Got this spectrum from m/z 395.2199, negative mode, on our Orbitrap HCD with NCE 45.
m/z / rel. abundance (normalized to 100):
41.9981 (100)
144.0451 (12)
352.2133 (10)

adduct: [M-H]-
formula: C21H28N6O2
neutral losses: CHNO (isocyanic acid) to 352.2133
diagnostic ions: 41.9981 = cyanate
smiles: C1CCCCN(c2ccc(C(=O)N3CCCC(c4cc(C(N)=O)n[nH]4)C3)cn2)C1
name: 3-{1-[6-(azepan-1-yl)pyridine-3-carbonyl]piperidin-3-yl}-1H-pyrazole-5-carboxamide
